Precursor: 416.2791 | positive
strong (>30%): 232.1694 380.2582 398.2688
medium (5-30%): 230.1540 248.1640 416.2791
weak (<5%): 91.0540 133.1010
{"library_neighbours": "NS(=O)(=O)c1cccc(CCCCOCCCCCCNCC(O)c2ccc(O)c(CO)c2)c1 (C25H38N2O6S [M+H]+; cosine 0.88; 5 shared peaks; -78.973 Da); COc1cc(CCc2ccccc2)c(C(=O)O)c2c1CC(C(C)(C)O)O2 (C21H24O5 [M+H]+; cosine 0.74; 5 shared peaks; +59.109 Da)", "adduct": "[M+H]+", "candidate_formulas": "C25H37NO4 (-1.0 ppm), C18H34FN7O3 (+2.7 ppm), C16H36F3N7S (+3.2 ppm), C22H38FNO5 (-3.8 ppm); 18 CHNOPSFCl formulas within 5 ppm", "formula": "C25H37NO4", "fragments": "398.2688 C25H36NO3+, 380.2582 C25H34NO2+, 248.1640 C15H22NO2+, 232.1694 C15H22NO+, 230.1540 C15H20NO+", "diagnostic_ions": "91.0540 = benzyl/tropylium", "class": "Benzyl alcohols", "smiles": "OCc1cc(C(O)CNCCCCCCOCCCCc2ccccc2)ccc1O", "name": "salmeterol", "instrument": "Orbitrap ID-X", "collision_energy": "NCE 20%"}
